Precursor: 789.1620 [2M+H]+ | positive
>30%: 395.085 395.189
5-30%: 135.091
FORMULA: C18H19ClN2O4S
SMILES: O=C(NCc1ccccc1)C1CN(S(=O)(=O)c2ccccc2Cl)CCO1
INSTRUMENT: Bruker timsTOF Pro 2
COLLISION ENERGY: 20 eV
